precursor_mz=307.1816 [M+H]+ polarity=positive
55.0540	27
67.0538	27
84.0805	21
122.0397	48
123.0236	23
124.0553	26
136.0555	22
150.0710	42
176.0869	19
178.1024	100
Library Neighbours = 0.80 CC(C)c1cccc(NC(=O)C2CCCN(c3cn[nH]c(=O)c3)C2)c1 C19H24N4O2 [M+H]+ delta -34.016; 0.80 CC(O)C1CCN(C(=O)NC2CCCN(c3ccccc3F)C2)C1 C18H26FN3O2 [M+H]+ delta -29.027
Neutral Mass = 306.1744
Formula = C17H23FN2O2
Smiles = O=C(NC1CCCN(c2ccccc2F)C1)C1CCOCC1
Instrument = Orbitrap ID-X
Collision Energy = 60% (normalized)
